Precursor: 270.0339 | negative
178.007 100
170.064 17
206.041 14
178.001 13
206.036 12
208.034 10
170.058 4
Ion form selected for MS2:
[M-H]-
Which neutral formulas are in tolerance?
C12H11ClFNO3 (+0.1 ppm), C6H12ClFN5O2P (+3.9 ppm), C15H10ClNO2 (+4.3 ppm), C14H10NO3P (+5.0 ppm), C9H10F4NO2P (+9.8 ppm); 33 CHNOPSFCl formulas within 10 ppm
State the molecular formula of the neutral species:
C12H11ClFNO3
Number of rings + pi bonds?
7
Compound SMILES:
O=C(O)C1CCCN1C(=O)c1cc(Cl)ccc1F
Instrument:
Bruker timsTOF Pro 2
CE:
20/40/60 eV combined
CCS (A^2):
228.8
